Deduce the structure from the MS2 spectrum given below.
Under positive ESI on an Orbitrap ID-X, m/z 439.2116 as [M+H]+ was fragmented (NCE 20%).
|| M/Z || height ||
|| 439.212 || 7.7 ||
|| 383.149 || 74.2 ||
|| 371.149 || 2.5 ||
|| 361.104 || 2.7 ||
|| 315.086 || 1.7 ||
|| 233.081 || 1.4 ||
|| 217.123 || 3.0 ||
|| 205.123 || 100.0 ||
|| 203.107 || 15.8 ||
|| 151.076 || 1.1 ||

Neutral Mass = 438.2042
Precursor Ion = C26H31O6+
Fragments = 383.149 C22H23O6+; 217.123 C14H17O2+; 205.123 C13H17O2+; 203.107 C13H15O2+
Neutral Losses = C4H8 (butene) to 383.149
Formula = C26H30O6
Rdbe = 12
Class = Phenylpropanoids and polyketides > Isoflavonoids > O-methylated isoflavonoids
Np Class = Shikimates and Phenylpropanoids; Isoflavonoids; Isoflavanones
Groups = ketone, phenol, methoxy, benzene ring, prenyl
Name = Tomentosanol A
Smiles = C=CC(C)(C)c1cc(C2COc3cc(O)c(CC=C(C)C)c(O)c3C2=O)c(OC)cc1O
